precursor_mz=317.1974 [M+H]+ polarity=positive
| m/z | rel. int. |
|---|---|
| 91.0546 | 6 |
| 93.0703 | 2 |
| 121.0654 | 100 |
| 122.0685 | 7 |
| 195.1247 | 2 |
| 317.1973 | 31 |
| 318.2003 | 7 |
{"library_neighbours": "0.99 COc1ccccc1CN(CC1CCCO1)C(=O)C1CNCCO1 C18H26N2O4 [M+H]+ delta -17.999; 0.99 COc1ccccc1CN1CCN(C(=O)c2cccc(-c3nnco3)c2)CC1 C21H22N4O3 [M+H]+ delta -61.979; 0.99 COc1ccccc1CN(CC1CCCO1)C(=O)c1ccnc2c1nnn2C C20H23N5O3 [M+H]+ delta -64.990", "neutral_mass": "316.1899", "formula": "C17H24N4O2", "fragments": "121.0654 C8H9O+; 91.0546 C7H7+", "smiles": "COc1ccccc1CN1CCCC(c2nc(N(C)C)no2)C1", "instrument": "Bruker timsTOF Pro 2", "collision_energy": "20 eV", "ccs": "180.6"}
